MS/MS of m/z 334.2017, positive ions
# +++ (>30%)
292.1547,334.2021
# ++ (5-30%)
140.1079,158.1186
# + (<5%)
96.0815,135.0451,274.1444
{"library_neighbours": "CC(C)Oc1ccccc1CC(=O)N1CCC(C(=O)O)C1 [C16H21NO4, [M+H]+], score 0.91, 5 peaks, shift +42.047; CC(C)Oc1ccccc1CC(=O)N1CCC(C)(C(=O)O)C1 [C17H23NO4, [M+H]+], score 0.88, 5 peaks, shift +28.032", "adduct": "[M+H]+", "neutral_mass": "333.1940", "candidate_formulas": "C19H27NO4 (+1.2 ppm), C16H28FNO5 (-2.2 ppm), C20H23N5 (-2.8 ppm), C12H24FN7O3 (+5.9 ppm), C10H26F3N7S (+6.5 ppm); 21 CHNOPSFCl formulas within 10 ppm", "formula": "C19H27NO4", "precursor_ion": "C19H28NO4+", "smiles": "CC(C)Oc1ccccc1CC(=O)N1CCCC(CCC(=O)O)C1", "name": "3-(1-{2-[2-(propan-2-yloxy)phenyl]acetyl}piperidin-3-yl)propanoic acid", "instrument": "Bruker timsTOF Pro 2", "collision_energy": "20 eV", "ccs": "180.3"}
